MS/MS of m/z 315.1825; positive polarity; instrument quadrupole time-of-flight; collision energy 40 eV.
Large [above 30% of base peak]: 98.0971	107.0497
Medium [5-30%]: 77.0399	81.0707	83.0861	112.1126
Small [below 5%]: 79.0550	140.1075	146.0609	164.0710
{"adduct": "[M+H]+", "neutral_mass": "314.1743", "formula": "C17H22N4O2", "smiles": "O=C(Cn1ccnn1)N(Cc1ccc(O)cc1)C1CCCCC1"}
